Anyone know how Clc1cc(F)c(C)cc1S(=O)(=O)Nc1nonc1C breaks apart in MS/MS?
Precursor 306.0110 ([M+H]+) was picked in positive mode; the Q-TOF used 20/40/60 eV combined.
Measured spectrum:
206.9682 / 100 "C7H5ClFO2S+"; 143.0062 / 94 "C7H5ClF+"; 107.0295 / 40 "C7H4F+"; 108.0368 / 25 "C7H5F+"; 159.0011 / 24; 248.9904 / 22; 171.0120 / 16; 306.0105 / 15 "C10H10ClFN3O3S+"; 116.9908 / 12
